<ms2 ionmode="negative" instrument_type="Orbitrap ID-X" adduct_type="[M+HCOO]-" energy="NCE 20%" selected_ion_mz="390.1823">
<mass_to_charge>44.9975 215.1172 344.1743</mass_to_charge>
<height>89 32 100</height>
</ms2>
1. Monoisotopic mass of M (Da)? 345.1841
2. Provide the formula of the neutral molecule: C22H23N3O
3. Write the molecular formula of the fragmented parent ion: C23H24N3O3-
4. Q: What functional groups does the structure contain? amide, benzene ring, indole
5. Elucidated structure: CCCC(=O)N(Cc1cccc2[nH]ccc12)Cc1cccc2[nH]ccc12
